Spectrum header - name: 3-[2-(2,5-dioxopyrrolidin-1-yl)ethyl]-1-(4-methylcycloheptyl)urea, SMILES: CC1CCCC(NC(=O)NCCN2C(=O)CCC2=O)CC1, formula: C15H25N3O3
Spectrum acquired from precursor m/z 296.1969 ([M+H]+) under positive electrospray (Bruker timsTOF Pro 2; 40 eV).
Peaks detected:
126.0553 100 C6H8NO2+
98.0600 12 C5H8NO+
143.0814 10 C6H11N2O2+
Collision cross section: 177.4
